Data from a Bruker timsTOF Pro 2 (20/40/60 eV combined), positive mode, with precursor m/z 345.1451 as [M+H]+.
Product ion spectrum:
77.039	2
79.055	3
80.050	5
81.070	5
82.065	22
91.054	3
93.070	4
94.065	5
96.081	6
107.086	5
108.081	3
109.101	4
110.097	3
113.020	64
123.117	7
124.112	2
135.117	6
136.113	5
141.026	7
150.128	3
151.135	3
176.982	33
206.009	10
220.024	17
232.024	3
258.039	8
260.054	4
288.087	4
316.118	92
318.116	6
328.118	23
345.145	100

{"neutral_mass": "344.1370", "precursor_ion": "C16H23F2N2O2S+", "fragments": "316.118 C15H20F2NO2S+, 176.982 C6H3F2O2S+, 113.020 C6H3F2+", "formula": "C16H22F2N2O2S", "rdbe": "6", "groups": "secondary amine, sulfonamide, benzene ring, piperidine, aryl fluoride", "smiles": "N1CC(C)(C)C1C1CCN(S(=O)(=O)c2cc(F)cc(F)c2)CC1"}
